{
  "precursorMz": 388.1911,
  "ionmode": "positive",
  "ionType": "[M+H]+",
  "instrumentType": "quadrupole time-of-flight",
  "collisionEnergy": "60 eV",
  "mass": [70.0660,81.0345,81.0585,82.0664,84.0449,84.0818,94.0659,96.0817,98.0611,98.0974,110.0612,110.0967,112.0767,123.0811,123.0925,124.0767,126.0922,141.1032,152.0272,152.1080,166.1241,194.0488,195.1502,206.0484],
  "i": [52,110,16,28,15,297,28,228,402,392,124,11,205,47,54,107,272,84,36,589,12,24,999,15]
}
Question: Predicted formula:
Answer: C20H26ClN5O
Question: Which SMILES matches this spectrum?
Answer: Cn1c(CN2CCCC(C(=O)NCC3CC3)C2)nnc1-c1ccc(Cl)cc1
